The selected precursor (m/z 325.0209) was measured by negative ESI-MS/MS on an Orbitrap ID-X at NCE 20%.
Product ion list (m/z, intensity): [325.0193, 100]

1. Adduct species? [M-H]-
2. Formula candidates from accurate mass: C17H11ClN2OS (+0.4 ppm), C8H13F3O8S (-0.4 ppm), C11H16Cl2F4S (-1.3 ppm), C14H9ClF6 (-4.7 ppm); 52 CHNOPSFCl formulas within 5 ppm
3. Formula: C17H11ClN2OS
4. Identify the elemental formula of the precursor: C17H10ClN2OS-
